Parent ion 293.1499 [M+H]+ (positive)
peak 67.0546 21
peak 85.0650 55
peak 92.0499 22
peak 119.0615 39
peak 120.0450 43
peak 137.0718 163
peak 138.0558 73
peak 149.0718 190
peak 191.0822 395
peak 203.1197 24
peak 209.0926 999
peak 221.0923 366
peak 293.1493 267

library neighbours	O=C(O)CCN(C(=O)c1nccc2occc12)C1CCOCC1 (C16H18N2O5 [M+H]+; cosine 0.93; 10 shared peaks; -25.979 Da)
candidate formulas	C15H20N2O4 (+1.1 ppm), C13H25O5P (-4.6 ppm), C9H21N6O3P (+4.6 ppm), C13H19F3N2O2 (+9.5 ppm); 23 CHNOPSFCl formulas within 10 ppm
formula	C15H20N2O4
fragments	221.0923 C11H13N2O3+; 209.0926 C10H13N2O3+; 191.0822 C10H11N2O2+; 149.0718 C8H9N2O+; 138.0558 C7H8NO2+; 137.0718 C7H9N2O+; 120.0450 C7H6NO+; 85.0650 C5H9O+
groups	carboxylic acid; amide; pyridine
smiles	Cc1cccc(C(=O)N(CCC(=O)O)C2CCOCC2)n1
instrument	Bruker timsTOF Pro 2
collision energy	20 eV
ccs	165.8
